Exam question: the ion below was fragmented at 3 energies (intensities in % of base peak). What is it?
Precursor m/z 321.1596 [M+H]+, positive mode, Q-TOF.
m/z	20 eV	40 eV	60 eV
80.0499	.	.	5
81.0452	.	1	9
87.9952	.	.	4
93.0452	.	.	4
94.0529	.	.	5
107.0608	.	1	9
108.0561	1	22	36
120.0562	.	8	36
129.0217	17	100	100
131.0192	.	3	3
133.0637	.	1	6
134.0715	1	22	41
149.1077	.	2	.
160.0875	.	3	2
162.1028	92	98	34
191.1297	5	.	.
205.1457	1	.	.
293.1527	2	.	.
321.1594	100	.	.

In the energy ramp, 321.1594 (C15H22ClN6+) starts as the base peak and 129.0217 (C5H6ClN2+) ends as it.
Assigned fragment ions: 162.1028 C9H12N3+; 134.0715 C7H8N3+; 129.0217 C5H6ClN2+; 120.0562 C6H6N3+; 108.0561 C5H6N3+. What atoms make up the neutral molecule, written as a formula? C15H21ClN6. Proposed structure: CN(Cc1c(Cl)cnn1C)C1CCCN(c2cccnn2)C1. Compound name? N-[(4-chloro-1-methyl-1H-pyrazol-5-yl)methyl]-N-methyl-1-(pyridazin-3-yl)piperidin-3-amine.
